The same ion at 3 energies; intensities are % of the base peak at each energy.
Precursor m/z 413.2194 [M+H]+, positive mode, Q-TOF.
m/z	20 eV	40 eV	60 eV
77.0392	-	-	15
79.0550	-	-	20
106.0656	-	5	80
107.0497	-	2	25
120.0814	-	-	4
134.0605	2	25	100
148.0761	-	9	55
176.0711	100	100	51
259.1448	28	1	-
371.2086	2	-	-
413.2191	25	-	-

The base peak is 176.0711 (C10H10NO2+) when the collision energy is low and 134.0605 (C8H8NO+) when it is high.
fragments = 259.1448 C15H19N2O2+, 176.0711 C10H10NO2+, 148.0761 C9H10NO+, 134.0605 C8H8NO+, 106.0656 C7H8N+, 77.0392 C6H5+
formula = C22H28N4O4
smiles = CC(=O)Nc1cccc(C(=O)N2CCCCC2c2nnc(C3CCOCC3)o2)c1C
